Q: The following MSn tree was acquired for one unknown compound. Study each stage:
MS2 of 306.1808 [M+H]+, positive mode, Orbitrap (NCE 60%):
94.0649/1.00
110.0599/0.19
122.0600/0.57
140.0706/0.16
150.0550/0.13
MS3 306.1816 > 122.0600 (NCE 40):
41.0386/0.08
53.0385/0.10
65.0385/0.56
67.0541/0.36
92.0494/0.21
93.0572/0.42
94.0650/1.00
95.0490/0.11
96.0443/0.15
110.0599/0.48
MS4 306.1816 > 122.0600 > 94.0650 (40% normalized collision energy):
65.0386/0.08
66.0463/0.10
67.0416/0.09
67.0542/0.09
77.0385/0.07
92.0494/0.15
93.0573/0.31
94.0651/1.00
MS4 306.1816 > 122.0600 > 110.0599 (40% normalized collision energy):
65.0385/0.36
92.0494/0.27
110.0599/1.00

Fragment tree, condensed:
C16H24N3O3+ -(C9H16N2O2)-> C7H8NO+ -(CO)-> C6H8N+
C16H24N3O3+ -(C9H16N2O2)-> C7H8NO+ -(C)-> C6H8NO+
Elemental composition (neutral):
C16H23N3O3
Give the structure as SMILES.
Cc1ccn(CC(=O)N2CCNC(=O)C2CC(C)C)c(=O)c1
Any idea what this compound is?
4-[2-(4-methyl-2-oxo-1,2-dihydropyridin-1-yl)acetyl]-3-(2-methylpropyl)piperazin-2-one
